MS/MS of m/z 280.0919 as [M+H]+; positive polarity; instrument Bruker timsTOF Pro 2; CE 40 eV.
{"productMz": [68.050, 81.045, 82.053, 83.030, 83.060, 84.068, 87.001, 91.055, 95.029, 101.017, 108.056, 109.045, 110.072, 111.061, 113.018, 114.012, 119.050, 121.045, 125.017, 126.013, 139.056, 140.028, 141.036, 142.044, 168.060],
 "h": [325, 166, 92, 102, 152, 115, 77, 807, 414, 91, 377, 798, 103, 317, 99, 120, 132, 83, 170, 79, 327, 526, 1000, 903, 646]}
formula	C13H14FN3OS
smiles	Fc1ccccc1OCCSc1nnc(C2CC2)[nH]1
